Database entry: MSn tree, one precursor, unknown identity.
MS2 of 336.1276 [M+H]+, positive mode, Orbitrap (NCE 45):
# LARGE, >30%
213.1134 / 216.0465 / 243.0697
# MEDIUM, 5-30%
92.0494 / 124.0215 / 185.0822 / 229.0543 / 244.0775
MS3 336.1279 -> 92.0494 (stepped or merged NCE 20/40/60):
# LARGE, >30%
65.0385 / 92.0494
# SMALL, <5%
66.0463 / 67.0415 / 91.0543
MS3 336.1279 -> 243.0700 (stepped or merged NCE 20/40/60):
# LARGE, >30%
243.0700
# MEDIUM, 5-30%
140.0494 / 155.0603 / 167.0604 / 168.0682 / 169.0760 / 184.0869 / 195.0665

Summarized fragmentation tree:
C18H18N5S+ -(C12H12N4S)-> C6H6N+
C18H18N5S+ -(C6H7N)-> C12H11N4S+
Molecular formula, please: C18H17N5S
Top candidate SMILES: CCn1c(SCc2cccnc2)nnc1-c1c[nH]c2ccccc12
